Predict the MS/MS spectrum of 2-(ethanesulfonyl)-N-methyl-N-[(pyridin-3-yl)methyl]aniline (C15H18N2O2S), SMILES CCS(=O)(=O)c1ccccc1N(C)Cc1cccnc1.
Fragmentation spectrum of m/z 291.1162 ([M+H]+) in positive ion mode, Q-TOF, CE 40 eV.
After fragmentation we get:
92.050;100(C6H6N+) 94.066;33(C6H8N+) 106.065;16(C7H8N+) 166.066;40(C12H8N+) 183.092;59(C12H11N2+) 197.108;32(C13H13N2+)
Collision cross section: 164.6
